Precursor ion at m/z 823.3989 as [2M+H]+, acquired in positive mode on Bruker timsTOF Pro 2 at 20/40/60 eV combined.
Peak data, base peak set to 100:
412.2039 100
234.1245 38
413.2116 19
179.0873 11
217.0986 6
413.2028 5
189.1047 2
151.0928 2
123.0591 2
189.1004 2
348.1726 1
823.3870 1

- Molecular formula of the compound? C23H26FN3O3
- What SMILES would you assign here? O=C(NC1(c2ccc(F)cc2)CCOCC1)C1CCN(C(=O)c2cccnc2)CC1
